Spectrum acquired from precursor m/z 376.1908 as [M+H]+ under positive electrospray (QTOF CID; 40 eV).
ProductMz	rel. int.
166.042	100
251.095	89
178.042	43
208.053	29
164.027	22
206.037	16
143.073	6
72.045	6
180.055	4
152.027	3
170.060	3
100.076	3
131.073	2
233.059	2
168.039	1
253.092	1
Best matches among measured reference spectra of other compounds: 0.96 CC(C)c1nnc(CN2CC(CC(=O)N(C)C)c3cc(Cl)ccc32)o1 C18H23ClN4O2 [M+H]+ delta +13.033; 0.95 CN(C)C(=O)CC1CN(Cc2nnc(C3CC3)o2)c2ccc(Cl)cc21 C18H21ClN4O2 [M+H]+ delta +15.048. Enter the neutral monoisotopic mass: 375.1826. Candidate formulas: C19H26ClN5O (+2.5 ppm), C10H30N7O4PS (+4.7 ppm), C15H30N5O2PS (-6.0 ppm), C12H31FN5O3PS (-9.1 ppm), C19H23F2N5O (-9.4 ppm); 65 CHNOPSFCl formulas within 10 ppm. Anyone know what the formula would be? C19H26ClN5O. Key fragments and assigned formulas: 251.095 C13H16ClN2O+; 178.042 C10H9ClN+; 166.042 C9H9ClN+. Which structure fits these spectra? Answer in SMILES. CC(C)Cn1ncnc1CN1CC(CC(=O)N(C)C)c2cc(Cl)ccc21.
